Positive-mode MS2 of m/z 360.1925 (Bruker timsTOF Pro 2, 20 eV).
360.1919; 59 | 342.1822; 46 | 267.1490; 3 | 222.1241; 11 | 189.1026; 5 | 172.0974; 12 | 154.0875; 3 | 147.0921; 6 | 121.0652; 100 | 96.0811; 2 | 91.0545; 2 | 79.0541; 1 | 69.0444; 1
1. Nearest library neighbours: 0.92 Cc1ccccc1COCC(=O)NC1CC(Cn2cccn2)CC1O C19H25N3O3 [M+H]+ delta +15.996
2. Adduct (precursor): [M+H]+
3. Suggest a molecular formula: C19H25N3O4
4. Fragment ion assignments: 342.1822 C19H24N3O3+, 222.1241 C11H16N3O2+, 189.1026 C11H13N2O+, 172.0974 C8H14NO3+, 147.0921 C9H11N2+, 121.0652 C8H9O+
5. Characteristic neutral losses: H2O (water) to 342.1822
6. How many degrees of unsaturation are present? 9
7. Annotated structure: COc1cccc(COCC(=O)NC2CC(Cn3cccn3)CC2O)c1
